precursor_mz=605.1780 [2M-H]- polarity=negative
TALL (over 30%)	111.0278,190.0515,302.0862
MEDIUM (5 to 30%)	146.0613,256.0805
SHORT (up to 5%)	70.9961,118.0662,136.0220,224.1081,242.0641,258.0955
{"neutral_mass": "303.0929", "formula": "C16H17NO3S", "fragments": "302.0862 C16H16NO3S-, 256.0805 C15H14NOS-, 190.0515 C10H8NO3-, 146.0613 C9H8NO-, 118.0662 C8H8N-, 111.0278 C6H7S-", "rdbe": "9", "smiles": "Cc1cc(C)c(C(=O)Nc2cccc(CCC(=O)O)c2)s1", "instrument": "Bruker timsTOF Pro 2", "collision_energy": "60 eV", "ccs": "232.6"}
